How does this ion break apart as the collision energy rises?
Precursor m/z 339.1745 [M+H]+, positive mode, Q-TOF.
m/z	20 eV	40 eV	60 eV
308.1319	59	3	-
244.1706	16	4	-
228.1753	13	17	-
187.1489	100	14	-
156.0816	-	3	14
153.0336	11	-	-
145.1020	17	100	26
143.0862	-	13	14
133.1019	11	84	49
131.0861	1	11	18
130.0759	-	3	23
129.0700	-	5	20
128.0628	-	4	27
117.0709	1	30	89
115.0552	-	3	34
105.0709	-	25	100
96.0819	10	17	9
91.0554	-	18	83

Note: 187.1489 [C14H19+] is the top peak at low CE, replaced by 105.0709 [C8H9+] once the energy is high.
{"fragments": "308.1319 C16H22NO3S+, 244.1706 C16H22NO+, 228.1753 C16H22N+, 187.1489 C14H19+, 156.0816 C11H10N+, 145.1020 C11H13+, 143.0862 C11H11+, 133.1019 C10H13+", "formula": "C17H26N2O3S", "smiles": "CNS(=O)(=O)CC(=O)N1CCCCC1c1ccc(C(C)C)cc1"}
